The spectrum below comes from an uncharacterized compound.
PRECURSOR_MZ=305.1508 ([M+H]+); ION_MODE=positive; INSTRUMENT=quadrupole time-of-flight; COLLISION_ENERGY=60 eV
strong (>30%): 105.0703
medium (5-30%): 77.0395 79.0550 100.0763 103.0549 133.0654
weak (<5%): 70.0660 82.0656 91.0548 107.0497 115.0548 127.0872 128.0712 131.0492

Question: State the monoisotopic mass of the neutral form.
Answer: 304.1423
Question: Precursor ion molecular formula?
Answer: C16H21N2O4+
Question: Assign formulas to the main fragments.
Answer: 105.0703 C8H9+; 103.0549 C8H7+; 79.0550 C6H7+
Question: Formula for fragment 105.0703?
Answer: C8H9+
Question: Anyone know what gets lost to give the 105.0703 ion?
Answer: C8H12N2O4
Question: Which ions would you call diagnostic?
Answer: 91.0548 = benzyl/tropylium; 77.0395 = phenyl
Question: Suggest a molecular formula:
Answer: C16H20N2O4
Question: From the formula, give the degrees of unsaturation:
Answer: 8
Question: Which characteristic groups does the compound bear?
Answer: carboxylic acid; amide; tertiary amine; benzene ring; pyrrolidine
Question: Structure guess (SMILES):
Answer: O=C(CN1CCCC1C(=O)O)NC1CCOc2ccccc21
